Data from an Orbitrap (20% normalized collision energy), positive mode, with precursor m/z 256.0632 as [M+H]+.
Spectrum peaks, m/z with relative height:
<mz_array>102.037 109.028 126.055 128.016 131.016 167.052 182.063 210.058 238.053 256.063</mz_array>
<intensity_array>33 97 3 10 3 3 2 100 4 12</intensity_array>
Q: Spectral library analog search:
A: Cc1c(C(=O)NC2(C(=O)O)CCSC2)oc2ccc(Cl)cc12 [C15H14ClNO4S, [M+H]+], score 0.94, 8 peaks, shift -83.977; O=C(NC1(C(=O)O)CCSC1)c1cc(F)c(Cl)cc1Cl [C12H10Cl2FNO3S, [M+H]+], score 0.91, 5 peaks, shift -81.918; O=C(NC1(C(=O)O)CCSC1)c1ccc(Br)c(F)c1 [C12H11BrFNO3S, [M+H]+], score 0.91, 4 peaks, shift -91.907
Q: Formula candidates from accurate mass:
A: C12H6FN5O (+1.1 ppm), C8H11F2NO6 (+1.9 ppm), C11H13NO4S (-2.4 ppm), C12H14FNS2 (+3.0 ppm), C9H7F2N5O2 (-3.4 ppm); 8 CHNOPSFCl formulas within 5 ppm
Q: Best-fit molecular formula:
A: C11H13NO4S
Q: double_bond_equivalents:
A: 6
Q: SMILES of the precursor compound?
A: Cc1ccoc1C(=O)NC1(C(=O)O)CCSC1
